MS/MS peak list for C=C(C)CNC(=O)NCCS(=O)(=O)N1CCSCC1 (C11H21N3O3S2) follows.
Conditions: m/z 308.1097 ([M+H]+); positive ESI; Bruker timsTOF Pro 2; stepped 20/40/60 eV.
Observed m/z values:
205.065   100 (C7H13N2O3S+)
104.054   35 (C4H10NS+)
211.058   27 (C6H15N2O2S2+)
108.012   14 (C2H6NO2S+)
141.103   7 (C7H13N2O+)
127.087   3 (C6H11N2O+)
CCS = 247.5
